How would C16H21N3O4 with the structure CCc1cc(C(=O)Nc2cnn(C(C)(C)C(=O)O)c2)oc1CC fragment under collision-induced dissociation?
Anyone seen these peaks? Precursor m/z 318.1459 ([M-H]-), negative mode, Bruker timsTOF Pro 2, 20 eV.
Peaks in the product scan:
strong (>30%): 318.146 274.156
medium (5-30%): 247.145 232.109 258.125 256.146
weak (<5%): 149.061 150.067
CCS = 180.7
